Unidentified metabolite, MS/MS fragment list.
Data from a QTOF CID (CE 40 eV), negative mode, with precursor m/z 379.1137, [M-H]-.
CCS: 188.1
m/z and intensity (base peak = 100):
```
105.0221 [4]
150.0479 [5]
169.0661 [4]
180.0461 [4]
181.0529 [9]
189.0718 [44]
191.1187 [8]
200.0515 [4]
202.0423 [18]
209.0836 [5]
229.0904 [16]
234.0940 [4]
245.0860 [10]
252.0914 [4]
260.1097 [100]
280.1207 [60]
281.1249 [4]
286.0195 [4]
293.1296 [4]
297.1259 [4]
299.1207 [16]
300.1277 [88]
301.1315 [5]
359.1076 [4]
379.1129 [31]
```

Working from [M-H]-: M = 379.1137 + 1.0073 = 380.1210 Da.
143 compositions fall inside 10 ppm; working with C18H21FN2O4S (+1.0 ppm; RDBE 9).
MS2 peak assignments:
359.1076 C18H19N2O4S-, loss of hydrogen fluoride (FH)
286.0195 C14H8NO4S-, loss of C4H12FN
191.1187 C11H15N2O-, loss of C7H5FO3S
Observed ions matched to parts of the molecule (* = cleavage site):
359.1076 *c1cc(OC)ccc1S(=O)(=O)Nc1cccc(C(=O)N(CC)CC)c1
286.0195 *C(=O)c1cccc(NS(=O)(=O)c2ccc(OC)cc2*)c1
191.1187 *Nc1cccc(C(=O)N(CC)CC)c1
Final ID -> CCN(CC)C(=O)c1cccc(NS(=O)(=O)c2ccc(OC)cc2F)c1 | C18H21FN2O4S
